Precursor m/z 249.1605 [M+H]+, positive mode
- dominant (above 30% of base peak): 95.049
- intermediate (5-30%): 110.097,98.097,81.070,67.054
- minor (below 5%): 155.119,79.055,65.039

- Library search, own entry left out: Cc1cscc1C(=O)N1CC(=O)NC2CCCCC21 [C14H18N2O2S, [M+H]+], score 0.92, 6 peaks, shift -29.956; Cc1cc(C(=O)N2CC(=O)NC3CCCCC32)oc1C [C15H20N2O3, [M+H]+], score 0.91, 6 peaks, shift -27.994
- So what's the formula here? C14H20N2O2
- What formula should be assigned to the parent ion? C14H21N2O2+
- Which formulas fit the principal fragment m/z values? 95.049 C6H7O+; 81.070 C6H9+; 67.054 C5H7+
- Please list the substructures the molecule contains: amide; lactam; piperazine
- Output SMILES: O=C1CN(C(=O)C2=CCCC2)C2CCCCC2N1
- Which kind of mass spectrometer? Bruker timsTOF Pro 2
- CE: 40 eV
- CCS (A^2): 159.4
